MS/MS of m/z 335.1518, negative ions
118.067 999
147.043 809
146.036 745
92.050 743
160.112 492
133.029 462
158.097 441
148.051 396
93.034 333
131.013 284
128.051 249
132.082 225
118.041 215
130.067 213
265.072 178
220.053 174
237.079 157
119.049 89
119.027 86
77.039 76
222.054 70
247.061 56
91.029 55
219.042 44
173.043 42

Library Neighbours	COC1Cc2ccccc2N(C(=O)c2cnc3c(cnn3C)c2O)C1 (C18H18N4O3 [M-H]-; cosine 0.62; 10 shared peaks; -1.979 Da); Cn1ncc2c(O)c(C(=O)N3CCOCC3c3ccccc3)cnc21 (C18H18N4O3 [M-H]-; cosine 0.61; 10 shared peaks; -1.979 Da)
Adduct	[M-H]-
Formula	C19H20N4O2
Smiles	Cn1ncc2c(O)c(C(=O)N(CC3CCC3)c3ccccc3)cnc21
Instrument	Bruker timsTOF Pro 2
Collision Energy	60 eV
Ccs	182.5
